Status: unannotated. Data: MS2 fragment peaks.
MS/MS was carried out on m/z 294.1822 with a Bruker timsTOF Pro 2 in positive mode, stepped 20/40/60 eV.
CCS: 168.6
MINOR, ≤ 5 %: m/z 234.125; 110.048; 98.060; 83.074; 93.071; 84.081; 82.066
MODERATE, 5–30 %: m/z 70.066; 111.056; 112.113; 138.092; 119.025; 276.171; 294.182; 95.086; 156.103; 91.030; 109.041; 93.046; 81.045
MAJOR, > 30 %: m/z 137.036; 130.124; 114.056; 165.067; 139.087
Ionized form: [M+H]+
MONOISOTOPIC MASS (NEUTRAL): 293.1739
Report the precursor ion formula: C15H24N3O3+
Assign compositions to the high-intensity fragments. 137.036 C6H5N2O2+, 130.124 C7H16NO+, 114.056 C5H8NO2+
Composition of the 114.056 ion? C5H8NO2+
Name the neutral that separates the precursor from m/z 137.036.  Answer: C9H19NO
Informative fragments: 70.066 = pyrrolinium (proline/pyrrolidine immonium)
Molecular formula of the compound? C15H23N3O3
Rings/DBs: 6
What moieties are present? alcohol; urea; pyridine; pyrrolidine
Can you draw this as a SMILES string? CCOc1ncccc1NC(=O)N1CCCC1CC(C)O
